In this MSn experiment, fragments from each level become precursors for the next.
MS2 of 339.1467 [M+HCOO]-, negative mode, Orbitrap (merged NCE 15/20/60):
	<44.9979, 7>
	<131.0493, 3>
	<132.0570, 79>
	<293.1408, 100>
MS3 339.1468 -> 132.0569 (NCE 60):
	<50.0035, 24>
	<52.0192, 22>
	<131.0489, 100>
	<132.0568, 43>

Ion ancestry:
C18H19N4O3- -(C11H13NO3)-> C7H6N3-
Question: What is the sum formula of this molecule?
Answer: C17H18N4O
Question: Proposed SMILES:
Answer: CC(CNC(=O)Nc1ccc2[nH]ncc2c1)c1ccccc1
